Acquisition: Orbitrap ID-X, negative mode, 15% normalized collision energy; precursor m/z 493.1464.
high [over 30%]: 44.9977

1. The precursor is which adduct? [M+HCOO]-
2. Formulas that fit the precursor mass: C25H24F4OS (-0.5 ppm), C10H26ClF4N8O3P (-1.8 ppm), C20H22F2N6O2S (-2.5 ppm); 133 CHNOPSFCl formulas within 5 ppm
3. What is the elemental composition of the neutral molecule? C20H22F2N6O2S
4. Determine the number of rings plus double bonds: 12
5. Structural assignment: Cc1ccc(S(=O)(=O)N2CCN(Cc3nnnn3-c3ccc(F)c(F)c3)CC2)c(C)c1
